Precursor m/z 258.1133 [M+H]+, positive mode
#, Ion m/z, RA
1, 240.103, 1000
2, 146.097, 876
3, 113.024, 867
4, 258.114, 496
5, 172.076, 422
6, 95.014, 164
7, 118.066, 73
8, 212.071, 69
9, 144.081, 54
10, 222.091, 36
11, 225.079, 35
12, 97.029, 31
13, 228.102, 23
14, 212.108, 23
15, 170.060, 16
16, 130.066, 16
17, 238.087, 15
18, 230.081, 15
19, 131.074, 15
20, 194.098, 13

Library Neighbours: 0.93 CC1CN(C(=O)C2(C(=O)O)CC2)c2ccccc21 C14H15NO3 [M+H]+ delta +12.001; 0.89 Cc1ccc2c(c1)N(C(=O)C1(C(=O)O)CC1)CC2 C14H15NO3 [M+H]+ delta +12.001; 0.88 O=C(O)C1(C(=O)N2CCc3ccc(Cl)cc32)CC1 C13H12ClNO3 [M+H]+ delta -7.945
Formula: C15H15NO3
Fragments: 240.103 C15H14NO2+, 146.097 C10H12N+, 113.024 C5H5O3+
Neutral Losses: H2O (water) to 240.103
Smiles: O=C(O)C1(C(=O)N2CC3(CC3)c3ccccc32)CC1
Name: 1-({1',2'-dihydrospiro[cyclopropane-1,3'-indol]-1'-yl}carbonyl)cyclopropane-1-carboxylic acid
Instrument: Bruker timsTOF Pro 2
Collision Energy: 20 eV
Ccs: 158.1
